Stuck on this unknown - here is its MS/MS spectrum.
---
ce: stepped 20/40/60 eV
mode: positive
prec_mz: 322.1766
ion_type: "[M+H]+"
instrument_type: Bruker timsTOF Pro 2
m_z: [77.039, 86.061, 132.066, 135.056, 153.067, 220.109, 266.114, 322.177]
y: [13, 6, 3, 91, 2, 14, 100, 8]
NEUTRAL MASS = 321.1689
PRECURSOR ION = C16H24N3O4+
FORMULA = C16H23N3O4
GROUPS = carboxylic acid, amide, morpholine, pyrazole
SMILES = CC(C)(C)n1nc(C(=O)N2CCOC(C(=O)O)C2)cc1C1CC1
